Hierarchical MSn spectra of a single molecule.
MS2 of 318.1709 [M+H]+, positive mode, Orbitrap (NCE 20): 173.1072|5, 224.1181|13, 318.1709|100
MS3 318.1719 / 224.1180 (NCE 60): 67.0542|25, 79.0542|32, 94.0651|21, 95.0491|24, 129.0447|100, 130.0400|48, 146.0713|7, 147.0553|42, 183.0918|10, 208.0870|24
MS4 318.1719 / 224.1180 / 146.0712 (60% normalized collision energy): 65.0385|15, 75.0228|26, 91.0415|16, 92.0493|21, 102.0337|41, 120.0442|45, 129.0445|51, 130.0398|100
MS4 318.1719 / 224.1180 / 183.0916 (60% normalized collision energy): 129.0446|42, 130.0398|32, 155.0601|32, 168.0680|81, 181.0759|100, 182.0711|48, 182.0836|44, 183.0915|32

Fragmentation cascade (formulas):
C19H20N5+, minus C5H6N2 gives C14H14N3+, minus C6H6 gives C8H8N3+
C19H20N5+, minus C5H6N2 gives C14H14N3+, minus C2H3N gives C12H11N2+
- Best-fit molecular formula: C19H19N5
- What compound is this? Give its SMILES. n1c(N2CCC3CN(c4ccccn4)CC32)cnc2ccccc12
